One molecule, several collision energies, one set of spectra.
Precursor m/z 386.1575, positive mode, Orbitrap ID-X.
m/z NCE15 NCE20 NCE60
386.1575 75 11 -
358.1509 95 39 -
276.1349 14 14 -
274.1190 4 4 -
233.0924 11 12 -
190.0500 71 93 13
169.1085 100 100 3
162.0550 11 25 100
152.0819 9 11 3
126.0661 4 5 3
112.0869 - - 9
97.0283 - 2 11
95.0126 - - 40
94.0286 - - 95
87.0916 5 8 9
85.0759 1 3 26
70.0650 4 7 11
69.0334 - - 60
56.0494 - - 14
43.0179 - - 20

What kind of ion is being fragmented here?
[M+H]+
Can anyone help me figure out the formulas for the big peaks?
276.1349 C14H18N3O3+; 233.0924 C12H13N2O3+; 190.0500 C10H8NO3+; 162.0550 C9H8NO2+; 94.0286 C5H4NO+; 85.0759 C4H9N2+; 70.0650 C4H8N+; 69.0334 C4H5O+
Chemical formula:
C17H19N7O4
Putative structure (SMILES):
Cc1oc(-c2ccco2)nc1CC(=O)N1CCN(C(=O)Cn2cnnn2)CC1
